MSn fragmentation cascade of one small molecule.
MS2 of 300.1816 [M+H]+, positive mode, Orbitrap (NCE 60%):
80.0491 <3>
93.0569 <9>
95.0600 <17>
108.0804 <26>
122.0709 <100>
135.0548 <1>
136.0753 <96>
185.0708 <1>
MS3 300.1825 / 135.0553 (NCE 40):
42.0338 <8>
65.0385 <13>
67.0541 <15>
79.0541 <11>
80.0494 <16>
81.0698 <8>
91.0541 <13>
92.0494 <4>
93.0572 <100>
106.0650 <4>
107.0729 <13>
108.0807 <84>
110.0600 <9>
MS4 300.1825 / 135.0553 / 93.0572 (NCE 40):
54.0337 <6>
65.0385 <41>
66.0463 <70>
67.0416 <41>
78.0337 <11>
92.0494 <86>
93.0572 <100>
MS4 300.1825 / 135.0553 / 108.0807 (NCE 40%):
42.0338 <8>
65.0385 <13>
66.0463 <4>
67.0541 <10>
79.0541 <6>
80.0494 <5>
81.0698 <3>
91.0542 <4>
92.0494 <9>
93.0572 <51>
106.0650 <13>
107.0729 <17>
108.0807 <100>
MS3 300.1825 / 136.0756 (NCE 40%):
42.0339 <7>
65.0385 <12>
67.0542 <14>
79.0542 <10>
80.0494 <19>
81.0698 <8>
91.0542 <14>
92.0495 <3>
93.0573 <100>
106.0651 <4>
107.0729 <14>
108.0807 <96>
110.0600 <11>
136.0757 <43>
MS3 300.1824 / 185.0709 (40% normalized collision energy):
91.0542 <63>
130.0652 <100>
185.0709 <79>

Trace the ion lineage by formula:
C16H22N5O+, minus C9H15N3 gives C7H7N2O+, minus CNO gives C6H7N+
C16H22N5O+, minus C8H12N4 gives C8H10NO+
Molecular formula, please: C16H21N5O. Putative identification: 4,6-dimethyl-3-[({6-methyl-5H,6H,7H,8H-pyrido[4,3-d]pyrimidin-4-yl}amino)methyl]-1,2-dihydropyridin-2-one. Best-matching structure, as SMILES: Cc1cc(C)c(CNc2ncnc3c2CN(C)CC3)c(=O)[nH]1.
